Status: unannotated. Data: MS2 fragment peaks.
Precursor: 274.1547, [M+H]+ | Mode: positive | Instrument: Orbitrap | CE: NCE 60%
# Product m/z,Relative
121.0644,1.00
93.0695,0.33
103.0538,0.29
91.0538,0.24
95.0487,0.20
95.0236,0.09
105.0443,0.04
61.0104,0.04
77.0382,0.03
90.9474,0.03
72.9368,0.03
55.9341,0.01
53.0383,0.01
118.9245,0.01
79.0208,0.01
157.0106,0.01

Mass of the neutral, [M+H]+ basis: 274.1547 - 1.0073 = 273.1474 Da
Entry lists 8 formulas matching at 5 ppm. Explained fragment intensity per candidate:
C15H19N3O2 -1.1 ppm, 94%
C7H21ClFN7O -2.2 ppm, 42%
C8H16FN9O +4.5 ppm, 94%
Fragment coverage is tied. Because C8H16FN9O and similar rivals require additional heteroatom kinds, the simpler C15H19N3O2 is chosen (-1.1 ppm; RDBE 8).
Fragment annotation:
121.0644 C8H9O+, loss of C7H11N3O
103.0538 C8H7+, loss of C7H13N3O2
95.0487 C6H7O+, loss of C9H13N3O
95.0236 C4H3N2O+, loss of C11H17NO
93.0695 C7H9+, loss of C8H11N3O2
91.0538 C7H7+, loss of C8H13N3O2; benzyl/tropylium
77.0382 C6H5+, loss of C9H15N3O2; phenyl
Solution: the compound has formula C15H19N3O2 and SMILES CC(C)Oc1ccc(C(C)NC(=O)c2cn[nH]c2)cc1.
